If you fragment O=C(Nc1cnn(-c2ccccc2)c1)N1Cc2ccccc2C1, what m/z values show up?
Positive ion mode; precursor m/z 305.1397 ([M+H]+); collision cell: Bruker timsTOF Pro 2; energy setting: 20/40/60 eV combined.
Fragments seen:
77.0395 6
91.0547 14
104.0504 5
116.0501 8
117.0576 8
118.0656 8
119.0515 6
120.0813 23
131.0611 17
143.0610 16
146.0608 24
158.0704 7
159.0580 4
168.0566 7
186.0668 100
305.1401 46
Ion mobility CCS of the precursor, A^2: 179.0
